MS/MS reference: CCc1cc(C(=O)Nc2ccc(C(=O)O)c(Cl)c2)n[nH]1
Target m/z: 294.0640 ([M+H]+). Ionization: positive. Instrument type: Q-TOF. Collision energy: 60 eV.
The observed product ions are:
strong (>30%): 123.056 [C6H7N2O+]
medium (5-30%): 99.000 108.033 90.034 [C6H4N+] 67.029 [C3H3N2+] 126.011 [C6H5ClN+]
weak (<5%): 154.006 [C7H5ClNO+] 80.037 [C4H4N2+] 91.041 [C6H5N+]
